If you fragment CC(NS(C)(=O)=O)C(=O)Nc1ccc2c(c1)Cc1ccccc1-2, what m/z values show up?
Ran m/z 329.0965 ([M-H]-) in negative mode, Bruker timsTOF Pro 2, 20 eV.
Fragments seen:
mz = [78.9865, 148.0076, 180.0827, 249.1035, 251.1191, 329.0968]
intensity = [8, 23, 11, 2, 100, 91]
